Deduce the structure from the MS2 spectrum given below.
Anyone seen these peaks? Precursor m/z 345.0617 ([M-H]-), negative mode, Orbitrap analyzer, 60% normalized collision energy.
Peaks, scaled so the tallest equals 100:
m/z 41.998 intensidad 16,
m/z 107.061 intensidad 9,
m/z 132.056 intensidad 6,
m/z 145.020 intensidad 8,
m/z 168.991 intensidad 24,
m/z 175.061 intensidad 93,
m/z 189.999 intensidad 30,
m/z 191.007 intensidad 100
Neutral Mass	346.0700
Diagnostic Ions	41.998 = cyanate
Formula	C16H12F2N4OS
Groups	amide; benzene ring; thiazole; pyrimidine; aryl fluoride
Name	N-[4-(2,4-Difluorophenyl)-1,3-thiazol-2-yl]-5,6-dimethylpyrimidine-4-carboxamide
Smiles	Cc1ncnc(C(=O)Nc2nc(-c3ccc(F)cc3F)cs2)c1C
